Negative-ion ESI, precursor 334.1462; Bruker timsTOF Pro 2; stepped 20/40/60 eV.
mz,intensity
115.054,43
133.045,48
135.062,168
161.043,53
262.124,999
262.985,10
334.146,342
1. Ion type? [M-H]-
2. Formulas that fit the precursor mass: C18H22FNO4 (+0.6 ppm), C11H22FN7O2S (-1.5 ppm), C11H19F6N5 (-2.9 ppm), C16H22ClN5O (+6.5 ppm), C16H21F4NO2 (+7.9 ppm); 41 CHNOPSFCl formulas within 10 ppm
3. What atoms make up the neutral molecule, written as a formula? C18H22FNO4
4. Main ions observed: 262.124 C18H16NO-, 161.043 C10H6FO-, 135.062 C9H8F-, 133.045 C9H6F-, 115.054 C9H7-
5. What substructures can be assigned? carboxylic acid; amide; benzene ring; aryl fluoride
6. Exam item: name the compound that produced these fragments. 3-{1-[2-(3-fluorophenyl)cyclopropyl]-N-(oxan-4-yl)formamido}propanoic acid
7. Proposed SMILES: O=C(O)CCN(C(=O)C1CC1c1cccc(F)c1)C1CCOCC1
